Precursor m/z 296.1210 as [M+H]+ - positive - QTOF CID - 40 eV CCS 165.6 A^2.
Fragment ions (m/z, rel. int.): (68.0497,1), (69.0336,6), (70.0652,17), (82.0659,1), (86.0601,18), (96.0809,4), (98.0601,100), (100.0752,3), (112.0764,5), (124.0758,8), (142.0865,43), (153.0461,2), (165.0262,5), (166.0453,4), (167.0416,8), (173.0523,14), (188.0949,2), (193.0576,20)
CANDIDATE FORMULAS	C14H15F2N3O2 (+1.7 ppm), C17H17N3S (-2.0 ppm), C16H22ClNS (-8.2 ppm); 28 CHNOPSFCl formulas within 10 ppm
FORMULA	C14H15F2N3O2
PRECURSOR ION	C14H16F2N3O2+
DIAGNOSTIC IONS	70.0652 = pyrrolinium (proline/pyrrolidine immonium)
SMILES	OC(CNc1c(F)cc(C#N)cc1F)CN1CCCC1=O
